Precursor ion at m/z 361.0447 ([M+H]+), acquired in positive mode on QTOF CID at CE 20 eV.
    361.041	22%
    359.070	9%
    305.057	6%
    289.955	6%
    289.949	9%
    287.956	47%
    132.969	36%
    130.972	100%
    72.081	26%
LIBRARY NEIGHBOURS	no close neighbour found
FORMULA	C14H17ClN2O3S2
FRAGMENTS	287.956 C10H7ClNO3S2+; 130.972 C5H4ClS+; 72.081 C4H10N+
RDBE	7
SMILES	CCN(CC)S(=O)(=O)c1ccc(=O)n(Cc2ccc(Cl)s2)c1
